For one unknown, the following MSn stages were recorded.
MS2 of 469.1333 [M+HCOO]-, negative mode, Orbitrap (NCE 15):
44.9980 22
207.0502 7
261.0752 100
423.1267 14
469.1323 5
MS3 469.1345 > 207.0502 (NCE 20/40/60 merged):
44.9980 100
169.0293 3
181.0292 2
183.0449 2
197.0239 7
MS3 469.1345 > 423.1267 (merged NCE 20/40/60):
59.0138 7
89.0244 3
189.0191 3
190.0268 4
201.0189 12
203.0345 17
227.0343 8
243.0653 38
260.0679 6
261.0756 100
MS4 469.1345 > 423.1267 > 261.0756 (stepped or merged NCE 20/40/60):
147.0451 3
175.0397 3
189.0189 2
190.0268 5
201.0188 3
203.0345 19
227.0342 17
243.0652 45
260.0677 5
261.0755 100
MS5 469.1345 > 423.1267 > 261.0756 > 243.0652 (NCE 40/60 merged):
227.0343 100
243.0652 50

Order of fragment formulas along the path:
C21H25O12- -(CH2O2)-> C20H23O10- -(C6H10O5)-> C14H13O5- -(H2O)-> C14H11O4-
Formula: C20H24O10
Np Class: Shikimates and Phenylpropanoids; Coumarins
Smiles: CC(C)(O)C1Cc2cc3ccc(=O)oc3c(OC3OC(CO)C(O)C(O)C3O)c2O1
Name: Rutarin
Main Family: Rutaceae
